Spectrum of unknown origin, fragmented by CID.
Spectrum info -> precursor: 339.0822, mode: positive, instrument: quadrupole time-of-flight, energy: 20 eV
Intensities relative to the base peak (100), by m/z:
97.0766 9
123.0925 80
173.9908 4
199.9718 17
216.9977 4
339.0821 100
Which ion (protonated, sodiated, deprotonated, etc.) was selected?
[M+H]+
Suggest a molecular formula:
C14H19BrN4O
What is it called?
4-bromo-N-[1-(1,5-dimethyl-1H-pyrazol-4-yl)ethyl]-1-ethyl-1H-pyrrole-2-carboxamide
Annotation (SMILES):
CCn1cc(Br)cc1C(=O)NC(C)c1cnn(C)c1C
